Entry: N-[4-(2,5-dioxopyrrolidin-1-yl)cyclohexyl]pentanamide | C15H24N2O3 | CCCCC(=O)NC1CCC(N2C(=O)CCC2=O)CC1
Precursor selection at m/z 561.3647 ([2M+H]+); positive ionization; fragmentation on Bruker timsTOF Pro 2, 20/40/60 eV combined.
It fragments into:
peaks = [(100.0381,13,"C4H6NO2+"),(180.1010,16,"C10H14NO2+"),(197.1168,13),(197.1273,75,"C10H17N2O2+"),(281.1875,100,"C15H25N2O3+")]
CCS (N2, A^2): 251.6
